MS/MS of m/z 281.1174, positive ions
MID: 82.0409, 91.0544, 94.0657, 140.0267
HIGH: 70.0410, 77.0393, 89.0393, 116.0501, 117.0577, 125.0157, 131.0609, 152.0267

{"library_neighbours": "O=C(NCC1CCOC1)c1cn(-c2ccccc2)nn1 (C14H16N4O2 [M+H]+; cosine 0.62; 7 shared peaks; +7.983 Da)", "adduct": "[M+H]+", "formula": "C13H17ClN4O", "fragments": "152.0267 C8H7ClN+, 125.0157 C7H6Cl+, 117.0577 C8H7N+, 116.0501 C8H6N+, 91.0544 C7H7+, 89.0393 C7H5+, 77.0393 C6H5+, 70.0410 C2H4N3+", "rdbe": "7", "name": "[2-chloro-3-({[1-(propan-2-yl)-1H-1,2,4-triazol-5-yl]methyl}amino)phenyl]methanol", "smiles": "CC(C)n1ncnc1CNc1cccc(CO)c1Cl", "instrument": "Bruker timsTOF Pro 2", "collision_energy": "60 eV", "ccs": "164.8"}
